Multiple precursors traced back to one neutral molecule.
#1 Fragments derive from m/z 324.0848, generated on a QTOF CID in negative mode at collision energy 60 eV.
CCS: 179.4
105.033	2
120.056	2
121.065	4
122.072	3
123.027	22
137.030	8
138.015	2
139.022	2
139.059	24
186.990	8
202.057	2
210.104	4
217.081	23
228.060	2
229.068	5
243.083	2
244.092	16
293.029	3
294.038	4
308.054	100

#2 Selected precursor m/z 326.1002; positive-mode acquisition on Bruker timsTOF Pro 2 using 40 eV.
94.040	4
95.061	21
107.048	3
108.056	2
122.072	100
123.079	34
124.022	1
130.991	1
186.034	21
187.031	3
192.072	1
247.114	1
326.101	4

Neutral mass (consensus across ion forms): 325.0921 from 324.0848 as [M-H]-; 325.0929 from 326.1002 as [M+H]+
1. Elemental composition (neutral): C14H19N3O2S2
2. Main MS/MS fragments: from the [M+H]+ precursor, 122.072 C6H8N3+, 95.061 C5H7N2+, 94.040 C4H4N3+
3. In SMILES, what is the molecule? CCc1ncc(NS(=O)(=O)c2ccc(C(C)(C)C)s2)cn1
4. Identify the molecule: 5-tert-butyl-N-(2-ethylpyrimidin-5-yl)thiophene-2-sulfonamide
